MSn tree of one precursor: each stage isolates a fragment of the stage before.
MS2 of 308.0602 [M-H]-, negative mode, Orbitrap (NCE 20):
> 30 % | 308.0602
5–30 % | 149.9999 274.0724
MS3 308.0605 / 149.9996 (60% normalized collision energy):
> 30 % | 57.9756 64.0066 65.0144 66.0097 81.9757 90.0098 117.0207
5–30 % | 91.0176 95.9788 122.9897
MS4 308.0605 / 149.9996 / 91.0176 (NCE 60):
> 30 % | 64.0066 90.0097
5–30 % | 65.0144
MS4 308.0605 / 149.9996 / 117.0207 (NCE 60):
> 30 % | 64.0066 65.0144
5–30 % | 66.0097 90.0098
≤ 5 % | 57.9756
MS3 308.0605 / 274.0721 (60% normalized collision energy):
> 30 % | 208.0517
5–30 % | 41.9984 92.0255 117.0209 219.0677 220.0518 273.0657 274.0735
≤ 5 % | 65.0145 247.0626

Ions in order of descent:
C15H10N5OS-, minus C10H8NO gives C5H2N4S-, minus CHNS gives C4HN3-
C15H10N5OS-, minus C10H8NO gives C5H2N4S-, minus HS gives C5HN4-
C15H10N5OS-, minus H2S gives C15H8N5O-
Molecular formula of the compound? C15H11N5OS. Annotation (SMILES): Oc1cc(CSc2ncnc3nc[nH]c23)c2ccccc2n1.
